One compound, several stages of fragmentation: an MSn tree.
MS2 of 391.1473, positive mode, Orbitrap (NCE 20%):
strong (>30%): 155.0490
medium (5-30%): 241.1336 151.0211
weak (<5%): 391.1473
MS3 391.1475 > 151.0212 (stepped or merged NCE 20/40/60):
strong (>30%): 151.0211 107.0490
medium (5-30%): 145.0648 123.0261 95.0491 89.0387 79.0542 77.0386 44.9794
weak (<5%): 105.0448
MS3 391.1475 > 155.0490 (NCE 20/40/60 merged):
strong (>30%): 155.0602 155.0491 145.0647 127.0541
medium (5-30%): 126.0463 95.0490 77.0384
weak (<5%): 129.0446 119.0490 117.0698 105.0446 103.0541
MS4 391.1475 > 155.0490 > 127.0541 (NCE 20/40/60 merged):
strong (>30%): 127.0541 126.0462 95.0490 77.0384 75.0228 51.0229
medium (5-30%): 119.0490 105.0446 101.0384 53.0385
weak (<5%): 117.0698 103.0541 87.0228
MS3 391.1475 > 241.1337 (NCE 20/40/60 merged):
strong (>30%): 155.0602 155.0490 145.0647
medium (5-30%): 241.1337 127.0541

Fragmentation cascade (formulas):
C23H23N2O2S+ -(C15H16N2O)-> C8H7OS+
C23H23N2O2S+ -(C12H16N2OS)-> C11H7O+ -(CO)-> C10H7+
C23H23N2O2S+ -(C8H6OS)-> C15H17N2O+
Adduct: [M+H]+
Formula: C23H22N2O2S
Smiles: O=C(c1cccc2ccccc12)N1CCN(C(=O)C2CC2c2cccs2)CC1
